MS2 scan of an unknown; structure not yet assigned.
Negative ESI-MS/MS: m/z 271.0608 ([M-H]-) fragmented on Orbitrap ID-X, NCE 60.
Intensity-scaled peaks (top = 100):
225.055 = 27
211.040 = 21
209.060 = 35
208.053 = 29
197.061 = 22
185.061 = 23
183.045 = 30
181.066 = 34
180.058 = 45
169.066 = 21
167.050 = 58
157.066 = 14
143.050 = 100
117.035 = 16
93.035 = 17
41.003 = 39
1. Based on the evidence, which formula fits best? C15H12O5
2. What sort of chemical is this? Benzene and substituted derivatives / Benzoic acids and derivatives
3. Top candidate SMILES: O=C1OC(c2ccc(O)cc2)Cc2cc(O)cc(O)c21
4. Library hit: (3R)-6,8-dihydroxy-3-(4-hydroxyphenyl)-3,4-dihydroisochromen-1-one
